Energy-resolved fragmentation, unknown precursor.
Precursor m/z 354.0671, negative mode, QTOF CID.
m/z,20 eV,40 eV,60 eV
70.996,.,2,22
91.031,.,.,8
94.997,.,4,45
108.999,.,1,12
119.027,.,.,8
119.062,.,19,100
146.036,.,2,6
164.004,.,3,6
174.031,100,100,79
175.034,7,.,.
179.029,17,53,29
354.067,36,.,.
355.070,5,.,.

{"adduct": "[M-H]-", "formula": "C16H13N5O3S", "smiles": "Cc1c(C(=O)Nc2ccc3[nH]c(=O)[nH]c3c2)sc2ncn(C)c(=O)c12"}
